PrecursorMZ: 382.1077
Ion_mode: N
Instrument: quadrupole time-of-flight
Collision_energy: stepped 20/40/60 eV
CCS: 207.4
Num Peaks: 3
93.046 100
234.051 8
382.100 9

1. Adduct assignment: [M-H]-
2. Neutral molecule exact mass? 383.1149
3. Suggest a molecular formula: C19H18ClN5O2
4. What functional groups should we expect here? urea, benzene ring, pyridine, piperidine, aryl chloride
5. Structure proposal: N(C(=O)N1CCCC(c2nc(-c3ccc(Cl)cc3)no2)C1)c1cccnc1
